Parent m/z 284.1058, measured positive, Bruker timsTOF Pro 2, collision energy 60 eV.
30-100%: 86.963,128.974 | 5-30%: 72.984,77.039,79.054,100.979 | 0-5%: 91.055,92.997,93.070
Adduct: [M+H]+
Precursor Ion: C14H19ClNO3+
Fragments: 128.974 C5H2ClO2+; 77.039 C6H5+; 72.984 C3H2Cl+
Formula: C14H18ClNO3
Rdbe: 6
Groups: amide, alcohol, pyrrolidine, furan, aryl chloride
Smiles: C1CC(C2CCCC2O)N(C(=O)c2ccoc2Cl)C1
Name: 2-[1-(2-chlorofuran-3-carbonyl)pyrrolidin-2-yl]cyclopentan-1-ol
